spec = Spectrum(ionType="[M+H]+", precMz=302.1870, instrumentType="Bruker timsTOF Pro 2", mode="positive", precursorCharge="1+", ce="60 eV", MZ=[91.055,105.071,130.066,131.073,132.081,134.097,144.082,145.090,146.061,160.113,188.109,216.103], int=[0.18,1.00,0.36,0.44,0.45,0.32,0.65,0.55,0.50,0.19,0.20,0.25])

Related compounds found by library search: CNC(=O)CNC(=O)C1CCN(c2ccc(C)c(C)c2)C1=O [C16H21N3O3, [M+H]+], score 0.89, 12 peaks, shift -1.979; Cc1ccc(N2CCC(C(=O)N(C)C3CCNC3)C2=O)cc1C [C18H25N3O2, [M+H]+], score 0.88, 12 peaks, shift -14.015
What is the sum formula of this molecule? C17H23N3O2
Functional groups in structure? amide; lactam; primary amine; benzene ring; pyrrolidine
Please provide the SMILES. Cc1ccc(N2CCC(C(=O)N3CCC(N)C3)C2=O)cc1C
